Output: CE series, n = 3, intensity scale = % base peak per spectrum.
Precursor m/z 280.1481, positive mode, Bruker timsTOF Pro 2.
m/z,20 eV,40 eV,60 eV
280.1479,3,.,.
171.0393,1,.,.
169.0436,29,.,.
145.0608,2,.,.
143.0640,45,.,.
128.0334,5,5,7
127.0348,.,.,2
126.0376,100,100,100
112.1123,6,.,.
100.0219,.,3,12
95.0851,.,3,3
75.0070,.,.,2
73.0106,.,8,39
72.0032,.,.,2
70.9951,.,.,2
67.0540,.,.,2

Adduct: [M+H]+
Formula: C14H21N3OS
Smiles: n1c(C)csc1C(C)NC(=O)NCC1CC=CCC1
